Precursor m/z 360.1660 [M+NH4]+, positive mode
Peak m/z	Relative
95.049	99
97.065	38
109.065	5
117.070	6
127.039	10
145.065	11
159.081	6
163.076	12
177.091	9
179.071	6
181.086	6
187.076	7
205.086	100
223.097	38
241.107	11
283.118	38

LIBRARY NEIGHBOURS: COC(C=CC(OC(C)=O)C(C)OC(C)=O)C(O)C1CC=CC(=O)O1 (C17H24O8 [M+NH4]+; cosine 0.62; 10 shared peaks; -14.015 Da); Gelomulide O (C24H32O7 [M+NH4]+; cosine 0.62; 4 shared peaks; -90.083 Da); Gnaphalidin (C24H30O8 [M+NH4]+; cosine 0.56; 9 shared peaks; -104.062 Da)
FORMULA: C16H22O8
FRAGMENTS: 283.118 C14H19O6+, 223.097 C12H15O4+, 205.086 C12H13O3+, 97.065 C6H9O+, 95.049 C6H7O+
RDBE: 6
CLASS: Tricarboxylic acids and derivatives
SMILES: OC(C=CC(OC(C)=O)C(C)OC(C)=O)C(O)C1CC=CC(=O)O1
MAIN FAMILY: Lamiaceae
INSTRUMENT: Orbitrap ID-X
COLLISION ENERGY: NCE 20%
